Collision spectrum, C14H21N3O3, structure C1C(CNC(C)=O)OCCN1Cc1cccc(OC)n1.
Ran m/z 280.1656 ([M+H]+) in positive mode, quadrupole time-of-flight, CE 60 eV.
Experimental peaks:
77.039; 98 [C6H5+] | 78.034; 19 [C5H4N+] | 79.042; 100 [C5H5N+] | 79.056; 14 | 92.050; 41 [C6H6N+] | 94.065; 46 [C6H8N+] | 107.037; 43 [C6H5NO+] | 122.061; 88 [C7H8NO+].
